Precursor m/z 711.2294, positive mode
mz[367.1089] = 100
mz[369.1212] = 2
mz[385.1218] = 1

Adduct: [2M+Na]+
Formula: C18H20N2O3S
Instrument: Bruker timsTOF Pro 2
Collision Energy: 40 eV
Ccs: 256.1
